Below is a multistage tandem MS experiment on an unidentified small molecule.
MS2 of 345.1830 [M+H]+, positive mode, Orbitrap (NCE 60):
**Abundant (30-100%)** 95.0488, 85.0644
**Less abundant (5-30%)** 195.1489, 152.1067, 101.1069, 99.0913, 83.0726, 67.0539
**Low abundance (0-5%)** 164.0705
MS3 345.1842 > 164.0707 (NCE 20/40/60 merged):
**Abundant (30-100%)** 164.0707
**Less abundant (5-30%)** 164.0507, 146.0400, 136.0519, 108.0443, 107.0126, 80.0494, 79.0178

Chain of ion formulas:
C16H29N2O4S+ -(C7H19NO2S)-> C9H10NO2+
formula: C16H28N2O4S
smiles: CC(C)C(=O)N1CCCN(C(=O)C2(S(C)(=O)=O)CCCC2)CC1
